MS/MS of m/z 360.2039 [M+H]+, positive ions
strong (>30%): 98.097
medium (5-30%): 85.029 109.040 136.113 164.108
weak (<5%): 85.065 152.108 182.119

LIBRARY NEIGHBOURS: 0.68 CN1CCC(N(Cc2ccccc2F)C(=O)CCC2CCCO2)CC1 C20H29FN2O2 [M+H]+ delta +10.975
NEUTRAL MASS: 359.1957
CANDIDATE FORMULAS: C18H25N5O3 (+2.5 ppm), C14H29F3N3O2P (+4.7 ppm), C13H23F2N9O (-7.6 ppm), C11H30N5O6P (+9.1 ppm); 39 CHNOPSFCl formulas within 10 ppm
FORMULA: C18H25N5O3
FRAGMENTS: 109.040 C5H5N2O+; 98.097 C6H12N+; 85.029 C4H5O2+
RDBE: 9
SMILES: C1CCCCC(c2noc(-c3cnn(C)c3)n2)N1C(=O)C1CC1OCC
INSTRUMENT: Bruker timsTOF Pro 2
COLLISION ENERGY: 40 eV
CCS: 190.0
